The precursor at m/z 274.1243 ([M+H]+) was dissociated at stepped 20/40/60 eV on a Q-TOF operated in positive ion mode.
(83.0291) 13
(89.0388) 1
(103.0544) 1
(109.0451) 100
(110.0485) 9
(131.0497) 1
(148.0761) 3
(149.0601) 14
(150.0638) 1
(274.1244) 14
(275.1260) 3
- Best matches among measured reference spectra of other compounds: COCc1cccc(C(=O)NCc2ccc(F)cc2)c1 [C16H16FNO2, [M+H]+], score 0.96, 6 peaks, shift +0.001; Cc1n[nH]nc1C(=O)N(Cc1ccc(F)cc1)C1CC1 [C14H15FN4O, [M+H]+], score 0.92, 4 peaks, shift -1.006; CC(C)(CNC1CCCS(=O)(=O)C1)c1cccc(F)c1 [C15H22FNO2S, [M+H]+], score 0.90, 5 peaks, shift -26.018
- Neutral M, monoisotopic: 273.1165
- Elemental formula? C16H16FNO2
- What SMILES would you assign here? Cc1ccc(C(=O)NCc2ccc(F)cc2)cc1CO
